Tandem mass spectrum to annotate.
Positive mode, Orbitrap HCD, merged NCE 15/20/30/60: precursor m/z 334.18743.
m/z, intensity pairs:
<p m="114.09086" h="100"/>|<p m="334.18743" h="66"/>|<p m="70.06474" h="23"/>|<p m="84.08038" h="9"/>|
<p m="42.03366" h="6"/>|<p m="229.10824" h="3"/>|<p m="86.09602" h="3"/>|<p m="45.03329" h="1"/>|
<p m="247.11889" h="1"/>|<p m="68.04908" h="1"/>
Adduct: [M+H]+
Formula: C16H23N5O3
Smiles: Cc1cnc2c(c1NCCN1CCOCC1)c(=O)n(C)c(=O)n2C
